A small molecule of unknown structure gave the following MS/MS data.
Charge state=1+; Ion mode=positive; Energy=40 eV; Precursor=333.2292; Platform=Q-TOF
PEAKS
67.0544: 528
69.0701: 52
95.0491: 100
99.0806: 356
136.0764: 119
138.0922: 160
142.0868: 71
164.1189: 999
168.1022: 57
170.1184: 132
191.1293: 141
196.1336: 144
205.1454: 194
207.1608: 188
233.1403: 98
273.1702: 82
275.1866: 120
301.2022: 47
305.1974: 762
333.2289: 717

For [M+H]+ the neutral molecule weighs 333.2292 - 1.0073 = 332.2219.
A 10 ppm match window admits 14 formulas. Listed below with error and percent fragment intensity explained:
C11H28N10S 0.0 ppm, 67%
C15H29FN4O3 -1.3 ppm, 55%
C18H28N4O2 +2.1 ppm, 100%
C16H33N2O3P -2.9 ppm, 84%
C11H25FN10O +6.7 ppm, 83%
Top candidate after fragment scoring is C18H28N4O2 at +2.1 ppm with RDBE 7.
Annotated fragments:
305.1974 C16H25N4O2+, loss of ethylene (C2H4)
205.1454 C11H17N4+, loss of C7H12O2
164.1189 C9H14N3+, loss of C9H15NO2
99.0806 C6H11O+, loss of C12H18N4O
67.0544 C5H7+, loss of C13H22N4O2
Fragments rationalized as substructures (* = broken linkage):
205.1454 *N1CCn2c(C3CCCC3)nnc2C1C
99.0806 *C1(COC)CCC1
67.0544 *C1CCCC1
Correct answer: COCC1(C(=O)N2CCn3c(C4CCCC4)nnc3C2C)CCC1 with formula C18H28N4O2
